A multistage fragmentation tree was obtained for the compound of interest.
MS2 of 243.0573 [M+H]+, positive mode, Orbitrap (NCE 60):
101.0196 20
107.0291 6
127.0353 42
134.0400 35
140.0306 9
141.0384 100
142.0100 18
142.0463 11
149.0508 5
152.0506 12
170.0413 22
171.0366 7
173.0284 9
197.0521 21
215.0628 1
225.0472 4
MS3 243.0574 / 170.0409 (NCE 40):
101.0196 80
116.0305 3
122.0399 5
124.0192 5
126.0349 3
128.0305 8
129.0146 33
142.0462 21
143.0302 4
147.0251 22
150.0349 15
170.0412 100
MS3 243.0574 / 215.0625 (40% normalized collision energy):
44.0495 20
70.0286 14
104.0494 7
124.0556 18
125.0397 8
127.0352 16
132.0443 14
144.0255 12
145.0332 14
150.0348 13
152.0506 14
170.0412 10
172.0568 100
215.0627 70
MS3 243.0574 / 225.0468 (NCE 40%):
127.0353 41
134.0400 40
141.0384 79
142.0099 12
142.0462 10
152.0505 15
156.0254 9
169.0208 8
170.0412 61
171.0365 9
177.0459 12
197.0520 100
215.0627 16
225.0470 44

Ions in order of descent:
C10H9F2N2O3+, minus C2H3NO2 gives C8H6F2NO+
C10H9F2N2O3+, minus CO gives C9H9F2N2O2+
C10H9F2N2O3+, minus H2O gives C10H7F2N2O2+
{"formula": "C10H8F2N2O3", "smiles": "O=C(O)c1cc(N2CCNC2=O)c(F)cc1F", "name": "2,4-difluoro-5-(2-oxoimidazolidin-1-yl)benzoic acid"}
